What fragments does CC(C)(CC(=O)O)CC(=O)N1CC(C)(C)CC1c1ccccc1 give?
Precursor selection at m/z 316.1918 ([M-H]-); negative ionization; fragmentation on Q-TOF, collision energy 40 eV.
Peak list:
mz_values = np.array([97.067,112.077,113.096,117.035,118.067,119.050,138.092,144.046,156.081,160.077,168.140,172.113,174.130,200.107,216.140,316.194])
intensity_values = np.array([68,7,7,22,31,35,38,8,19,100,49,40,7,9,83,16])
CCS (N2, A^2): 179.5
